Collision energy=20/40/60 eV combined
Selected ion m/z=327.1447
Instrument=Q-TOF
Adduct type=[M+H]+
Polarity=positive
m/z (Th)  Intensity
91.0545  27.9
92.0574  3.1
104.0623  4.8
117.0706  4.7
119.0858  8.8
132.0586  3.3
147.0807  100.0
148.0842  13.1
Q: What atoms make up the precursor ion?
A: C17H19N4O3+
Q: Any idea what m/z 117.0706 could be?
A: C9H9+
Q: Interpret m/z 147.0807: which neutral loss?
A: C7H8N4O2
Q: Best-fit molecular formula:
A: C17H18N4O3
Q: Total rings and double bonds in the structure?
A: 11
Q: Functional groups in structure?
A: amide; nitrile; benzene ring; pyrimidine
Q: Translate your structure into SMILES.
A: CC(C)c1ccc(C(=O)NCCn2cc(C#N)c(=O)[nH]c2=O)cc1
Q: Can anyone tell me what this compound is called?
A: N-[2-(5-cyano-2,4-dioxo-1,2,3,4-tetrahydropyrimidin-1-yl)ethyl]-4-(propan-2-yl)benzamide
